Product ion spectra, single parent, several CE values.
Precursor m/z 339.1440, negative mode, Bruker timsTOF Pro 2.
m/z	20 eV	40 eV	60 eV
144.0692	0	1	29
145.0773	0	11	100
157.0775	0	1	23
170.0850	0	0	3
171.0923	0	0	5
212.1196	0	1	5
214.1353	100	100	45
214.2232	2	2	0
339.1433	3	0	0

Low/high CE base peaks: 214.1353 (C13H16N3-) / 145.0773 (C9H9N2-).
Q: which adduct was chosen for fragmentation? [M-H]-. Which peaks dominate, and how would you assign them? 214.1353 C13H16N3-, 157.0775 C10H9N2-, 145.0773 C9H9N2-, 144.0692 C9H8N2-. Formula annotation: C16H19F3N4O. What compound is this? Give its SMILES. Cc1ccc2[nH]c(C3CCCN(C(=O)NCC(F)(F)F)C3)nc2c1. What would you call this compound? 3-(5-methyl-1H-1,3-benzodiazol-2-yl)-N-(2,2,2-trifluoroethyl)piperidine-1-carboxamide.
